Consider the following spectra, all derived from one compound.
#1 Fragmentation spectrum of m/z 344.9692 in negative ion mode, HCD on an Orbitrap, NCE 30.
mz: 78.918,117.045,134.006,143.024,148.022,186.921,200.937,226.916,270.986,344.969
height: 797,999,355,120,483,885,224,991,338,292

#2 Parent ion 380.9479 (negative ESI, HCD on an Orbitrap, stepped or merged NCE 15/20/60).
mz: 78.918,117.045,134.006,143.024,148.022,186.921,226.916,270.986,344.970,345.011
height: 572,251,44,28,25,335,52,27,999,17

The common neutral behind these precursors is 345.9765 from 344.9692 as [M-H]-, 345.9785 from 380.9479 as [M+Cl]-.
FORMULA: C15H11BrN2OS
FRAGMENTS: from the [M-H]- precursor, 226.916 C8H4BrOS-; 186.921 C6H4BrS-; 148.022 C8H6NS-; 117.045 C7H5N2-; 78.918 Br-
NAME: 2-[(4-bromophenyl)sulfanyl]-N-(4-cyanophenyl)acetamide
SMILES: N#Cc1ccc(NC(=O)CSc2ccc(Br)cc2)cc1
